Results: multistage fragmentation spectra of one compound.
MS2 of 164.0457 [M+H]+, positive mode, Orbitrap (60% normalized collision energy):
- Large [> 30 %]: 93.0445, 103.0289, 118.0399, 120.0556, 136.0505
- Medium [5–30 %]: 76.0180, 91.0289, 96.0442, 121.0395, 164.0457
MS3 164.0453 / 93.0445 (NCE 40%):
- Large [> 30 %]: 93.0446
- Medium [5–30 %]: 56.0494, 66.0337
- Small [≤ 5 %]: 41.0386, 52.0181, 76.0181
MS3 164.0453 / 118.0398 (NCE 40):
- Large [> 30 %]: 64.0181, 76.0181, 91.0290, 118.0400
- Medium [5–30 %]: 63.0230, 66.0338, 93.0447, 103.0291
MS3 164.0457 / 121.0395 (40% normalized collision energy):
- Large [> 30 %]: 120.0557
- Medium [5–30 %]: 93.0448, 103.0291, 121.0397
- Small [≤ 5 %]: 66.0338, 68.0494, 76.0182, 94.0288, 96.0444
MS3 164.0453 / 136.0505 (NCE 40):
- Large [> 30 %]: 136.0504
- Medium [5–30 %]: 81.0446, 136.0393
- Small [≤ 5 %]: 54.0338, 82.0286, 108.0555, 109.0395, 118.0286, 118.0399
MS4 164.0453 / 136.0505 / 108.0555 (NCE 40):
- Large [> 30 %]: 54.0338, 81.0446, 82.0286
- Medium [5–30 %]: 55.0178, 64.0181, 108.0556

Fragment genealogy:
C7H6N3O2+, minus CH2O2 gives C6H4N3+
C7H6N3O2+, minus CHNO gives C6H5N2O+
C7H6N3O2+, minus CO gives C6H6N3O+, minus CO gives C5H6N3+
Formula	C7H5N3O2
Name	3H-IMIDAZO[4,5-B]PYRIDINE-6-CARBOXYLIC ACID
Smiles	O=C(O)c1cnc2nc[nH]c2c1
